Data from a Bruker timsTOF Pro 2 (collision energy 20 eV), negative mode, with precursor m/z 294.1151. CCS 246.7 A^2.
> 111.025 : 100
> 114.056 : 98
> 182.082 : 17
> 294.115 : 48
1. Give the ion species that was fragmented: [M-H]-
2. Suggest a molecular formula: C15H18FNO4
3. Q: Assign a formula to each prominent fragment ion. 182.082 C9H12NO3-, 114.056 C5H8NO2-
4. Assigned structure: O=C(O)C1CCCN1C(=O)CCCOc1ccccc1F
